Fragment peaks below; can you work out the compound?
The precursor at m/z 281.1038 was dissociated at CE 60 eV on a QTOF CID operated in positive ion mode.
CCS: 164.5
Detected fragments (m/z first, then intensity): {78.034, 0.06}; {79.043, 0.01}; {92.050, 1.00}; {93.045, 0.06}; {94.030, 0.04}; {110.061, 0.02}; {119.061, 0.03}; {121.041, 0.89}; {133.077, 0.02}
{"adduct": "[M+H]+", "neutral_mass": "280.0960", "precursor_ion": "C15H13N4O2+", "fragments": "121.041 C6H5N2O+; 119.061 C7H7N2+; 93.045 C5H5N2+; 78.034 C5H4N+", "formula": "C15H12N4O2", "groups": "amide, pyridine, pyrimidine", "smiles": "Cc1cccn2c(=O)c(C(=O)Nc3cccnc3)cnc12", "name": "9-methyl-4-oxo-N-(pyridin-3-yl)-4H-pyrido[1,2-a]pyrimidine-3-carboxamide"}
